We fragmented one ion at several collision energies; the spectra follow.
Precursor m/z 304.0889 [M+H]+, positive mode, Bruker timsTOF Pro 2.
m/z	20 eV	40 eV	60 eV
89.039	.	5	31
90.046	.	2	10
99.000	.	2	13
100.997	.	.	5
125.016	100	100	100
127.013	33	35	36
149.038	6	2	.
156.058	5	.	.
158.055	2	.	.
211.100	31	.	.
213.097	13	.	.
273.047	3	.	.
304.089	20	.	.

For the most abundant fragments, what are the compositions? 125.016 C7H6Cl+, 90.046 C7H6+, 89.039 C7H5+
Anyone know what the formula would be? C12H18ClN3O2S
Can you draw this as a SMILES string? CN(Cc1ccc(Cl)cc1)S(=O)(=O)N1CCC(N)C1
Give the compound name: (3R)-3-amino-N-[(4-chlorophenyl)methyl]-N-methylpyrrolidine-1-sulfonamide
